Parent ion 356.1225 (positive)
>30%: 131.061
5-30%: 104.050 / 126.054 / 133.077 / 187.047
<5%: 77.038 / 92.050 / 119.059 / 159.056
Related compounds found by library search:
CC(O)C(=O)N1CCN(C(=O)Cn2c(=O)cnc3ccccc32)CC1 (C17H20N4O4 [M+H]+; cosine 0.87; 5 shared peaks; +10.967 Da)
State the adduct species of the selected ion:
[M+H]+
Formula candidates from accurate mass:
C16H16F3N3O3 (+2.4 ppm), C9H22ClN9S2 (+6.8 ppm), C13H17N5O7 (+6.8 ppm); 87 CHNOPSFCl formulas within 10 ppm
Empirical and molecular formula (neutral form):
C16H16F3N3O3
Top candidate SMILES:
O=C(Cn1c(=O)cnc2ccccc21)N(CC(F)(F)F)C1CCOC1
Which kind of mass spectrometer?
Bruker timsTOF Pro 2
Energy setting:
60 eV
Collision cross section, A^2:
179.8
